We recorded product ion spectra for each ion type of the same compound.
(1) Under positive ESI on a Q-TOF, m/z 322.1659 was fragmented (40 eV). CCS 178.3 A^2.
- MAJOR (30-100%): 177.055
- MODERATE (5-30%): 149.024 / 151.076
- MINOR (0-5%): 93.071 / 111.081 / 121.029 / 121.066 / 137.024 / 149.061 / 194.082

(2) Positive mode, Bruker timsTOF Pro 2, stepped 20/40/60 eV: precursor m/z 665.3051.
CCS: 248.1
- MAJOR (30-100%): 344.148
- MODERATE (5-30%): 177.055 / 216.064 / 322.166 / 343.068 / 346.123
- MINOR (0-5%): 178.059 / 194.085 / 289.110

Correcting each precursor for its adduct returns 321.1586 from 322.1659 as [M+H]+; 321.1579 from 665.3051 as [2M+Na]+.
- Which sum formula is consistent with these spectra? C17H23NO5
- Which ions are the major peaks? from the [2M+Na]+ precursor, 344.148 C17H23NNaO5+; 216.064 C10H11NNaO3+; 177.055 C10H9O3+
- Name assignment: 3-[(3,4-dihydro-2H-1,5-benzodioxepin-7-yl)formamido]-3,4-dimethylpentanoic acid
- Canonical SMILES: CC(C)C(C)(CC(=O)O)NC(=O)c1ccc2c(c1)OCCCO2
